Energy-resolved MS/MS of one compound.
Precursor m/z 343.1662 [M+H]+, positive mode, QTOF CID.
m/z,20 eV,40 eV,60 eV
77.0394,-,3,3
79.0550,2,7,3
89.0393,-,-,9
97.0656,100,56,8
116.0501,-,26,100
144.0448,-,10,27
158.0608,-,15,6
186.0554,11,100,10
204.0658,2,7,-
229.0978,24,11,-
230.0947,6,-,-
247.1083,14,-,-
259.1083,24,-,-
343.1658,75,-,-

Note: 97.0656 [C6H9O+] is the top peak at low CE, replaced by 116.0501 [C8H6N+] once the energy is high.
{"fragments": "259.1083 C14H15N2O3+, 247.1083 C13H15N2O3+, 229.0978 C13H13N2O2+, 186.0554 C11H8NO2+, 158.0608 C10H8NO+, 144.0448 C9H6NO+, 116.0501 C8H6N+, 97.0656 C6H9O+", "formula": "C19H22N2O4", "name": "4-(5-methyl-2-phenyl-1,3-oxazole-4-carbonyl)-1,8-dioxa-4-azaspiro[5.5]undecane", "smiles": "Cc1oc(-c2ccccc2)nc1C(=O)N1CCOC2(CCCOC2)C1"}
